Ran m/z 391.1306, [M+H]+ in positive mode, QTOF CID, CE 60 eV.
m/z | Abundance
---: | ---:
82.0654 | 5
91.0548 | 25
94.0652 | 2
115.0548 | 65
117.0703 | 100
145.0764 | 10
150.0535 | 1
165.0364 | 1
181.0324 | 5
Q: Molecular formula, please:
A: C17H21F3N2O3S
Q: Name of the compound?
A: 1-(2,3-dihydro-1H-indene-5-sulfonyl)-N-(2,2,2-trifluoroethyl)piperidine-4-carboxamide
Q: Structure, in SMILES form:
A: N(CC(F)(F)F)C(=O)C1CCN(S(=O)(=O)c2ccc3c(c2)CCC3)CC1
